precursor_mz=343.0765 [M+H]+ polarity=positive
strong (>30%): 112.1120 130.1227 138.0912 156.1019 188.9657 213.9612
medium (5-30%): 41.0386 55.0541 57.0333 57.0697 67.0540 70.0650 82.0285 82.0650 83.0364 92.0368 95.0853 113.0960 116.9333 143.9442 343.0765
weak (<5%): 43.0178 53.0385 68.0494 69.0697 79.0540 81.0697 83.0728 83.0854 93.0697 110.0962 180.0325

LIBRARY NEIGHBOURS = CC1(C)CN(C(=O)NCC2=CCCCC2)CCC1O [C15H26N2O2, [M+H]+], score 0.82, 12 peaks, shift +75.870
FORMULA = C13H19BrN4O2
PRECURSOR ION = C13H20BrN4O2+
GROUPS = alcohol, urea, piperidine, pyrimidine, aryl bromide
SMILES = CC1(C)CN(C(=O)NCc2ncc(Br)cn2)CCC1O
INSTRUMENT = Orbitrap ID-X, MSn scans merged into one pseudo-MS2
COLLISION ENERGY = NCE 20/30/40/60 merged
